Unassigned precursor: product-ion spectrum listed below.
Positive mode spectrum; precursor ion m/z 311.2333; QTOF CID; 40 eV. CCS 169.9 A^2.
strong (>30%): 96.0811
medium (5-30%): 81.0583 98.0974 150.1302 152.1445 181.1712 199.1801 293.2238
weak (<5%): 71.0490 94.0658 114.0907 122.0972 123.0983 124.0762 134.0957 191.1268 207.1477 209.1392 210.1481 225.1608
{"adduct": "[M+H]+", "formula": "C17H30N2O3", "smiles": "N1(CC2(O)CCN(C(=O)CC3CCCO3)CC2)CCCCC1", "name": "1-{4-hydroxy-4-[(piperidin-1-yl)methyl]piperidin-1-yl}-2-(oxolan-2-yl)ethan-1-one"}
